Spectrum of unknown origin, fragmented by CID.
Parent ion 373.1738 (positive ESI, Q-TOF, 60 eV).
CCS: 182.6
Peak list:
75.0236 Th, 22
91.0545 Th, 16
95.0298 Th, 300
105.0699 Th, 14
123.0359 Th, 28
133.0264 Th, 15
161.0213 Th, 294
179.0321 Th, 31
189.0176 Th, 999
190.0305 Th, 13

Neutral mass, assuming [M+H]+: 373.1738 - 1.0073 = 372.1665 Da.
Formula: C18H23F3N2O3, +1.2 ppm, RDBE 7 (one of 80 candidates at 10 ppm).
With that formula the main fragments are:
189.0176 C8H4F3O2+, loss of C10H20N2O
161.0213 C7H4F3O+, loss of C11H20N2O2
The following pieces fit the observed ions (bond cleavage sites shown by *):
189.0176 *C(=O)c1cccc(OC(F)(F)F)c1
161.0213 *c1cccc(OC(F)(F)F)c1
What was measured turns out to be NC1CCOC(C2CCN(C(=O)c3cccc(OC(F)(F)F)c3)CC2)C1, i.e. C18H23F3N2O3.
